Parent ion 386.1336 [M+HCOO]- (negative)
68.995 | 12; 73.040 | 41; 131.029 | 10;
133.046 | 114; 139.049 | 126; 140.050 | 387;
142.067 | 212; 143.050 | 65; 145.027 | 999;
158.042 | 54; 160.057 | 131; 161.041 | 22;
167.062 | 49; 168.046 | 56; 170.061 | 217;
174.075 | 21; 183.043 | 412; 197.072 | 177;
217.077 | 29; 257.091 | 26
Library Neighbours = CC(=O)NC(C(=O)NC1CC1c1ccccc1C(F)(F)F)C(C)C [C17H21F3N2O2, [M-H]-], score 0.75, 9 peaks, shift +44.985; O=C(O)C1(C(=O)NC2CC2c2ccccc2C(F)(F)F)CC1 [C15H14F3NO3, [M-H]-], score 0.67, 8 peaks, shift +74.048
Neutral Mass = 341.1351
Formula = C16H18F3N3O2
Fragments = 197.072 C12H9N2O-, 183.043 C10H6F3-, 170.061 C11H8NO-, 145.027 C7H4F3-, 140.050 C10H6N-
Smiles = O=C(CNC(=O)NC1CC1)NC1CC1c1ccccc1C(F)(F)F
Instrument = Bruker timsTOF Pro 2
Collision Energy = 60 eV
Ccs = 190.0
